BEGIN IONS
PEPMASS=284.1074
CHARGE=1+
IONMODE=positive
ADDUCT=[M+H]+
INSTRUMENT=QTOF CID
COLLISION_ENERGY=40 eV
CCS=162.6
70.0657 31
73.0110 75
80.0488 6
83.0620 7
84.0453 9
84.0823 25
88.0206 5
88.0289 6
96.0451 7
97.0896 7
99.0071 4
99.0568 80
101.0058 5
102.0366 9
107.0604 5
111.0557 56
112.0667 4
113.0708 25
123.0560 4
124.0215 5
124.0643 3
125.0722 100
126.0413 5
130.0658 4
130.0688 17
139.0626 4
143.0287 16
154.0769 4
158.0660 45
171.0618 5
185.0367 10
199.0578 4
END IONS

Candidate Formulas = C20H13NO (+1.4 ppm), C17H14FNO2 (-2.6 ppm), C12H17N3O3S (+3.7 ppm); 31 CHNOPSFCl formulas within 10 ppm
Formula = C12H17N3O3S
Fragments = 125.0722 C6H9N2O+, 99.0568 C4H7N2O+, 73.0110 C3H5S+
Groups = amide, thioether
Smiles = Cc1cc(NC(=O)C(C)SCC(=O)NC2CC2)no1
